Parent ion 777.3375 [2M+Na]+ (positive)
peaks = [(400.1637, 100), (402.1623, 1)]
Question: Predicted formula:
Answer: C22H23N3O3
Question: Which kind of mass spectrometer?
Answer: Bruker timsTOF Pro 2
Question: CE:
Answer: stepped 20/40/60 eV
Question: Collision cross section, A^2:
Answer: 273.9
